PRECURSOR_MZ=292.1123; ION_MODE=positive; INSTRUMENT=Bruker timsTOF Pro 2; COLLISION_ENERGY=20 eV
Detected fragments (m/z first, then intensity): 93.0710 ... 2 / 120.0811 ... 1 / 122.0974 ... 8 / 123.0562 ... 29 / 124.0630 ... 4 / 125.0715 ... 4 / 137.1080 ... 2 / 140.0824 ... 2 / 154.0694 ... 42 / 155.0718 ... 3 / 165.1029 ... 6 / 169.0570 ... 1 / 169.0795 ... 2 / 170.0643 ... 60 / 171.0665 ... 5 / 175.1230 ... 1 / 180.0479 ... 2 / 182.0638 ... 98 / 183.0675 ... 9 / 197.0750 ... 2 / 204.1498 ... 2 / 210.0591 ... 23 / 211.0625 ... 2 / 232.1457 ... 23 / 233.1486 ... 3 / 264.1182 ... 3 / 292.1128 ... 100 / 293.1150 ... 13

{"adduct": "[M+H]+", "formula": "C14H17N3O2S", "groups": "thiazole", "smiles": "O=c1sc2c(n1Cc1nc(C3CC3)no1)CCCCC2"}
